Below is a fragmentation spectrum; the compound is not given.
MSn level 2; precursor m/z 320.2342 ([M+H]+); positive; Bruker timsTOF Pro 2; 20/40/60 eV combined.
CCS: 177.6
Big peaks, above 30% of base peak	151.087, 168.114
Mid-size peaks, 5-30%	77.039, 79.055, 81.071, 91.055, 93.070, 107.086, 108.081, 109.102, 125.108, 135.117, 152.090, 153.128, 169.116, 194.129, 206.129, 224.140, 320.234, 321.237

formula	C18H29N3O2
smiles	CC1(C#N)CCCN(C(=O)NC2CCOC3(CCCCC3)C2)C1
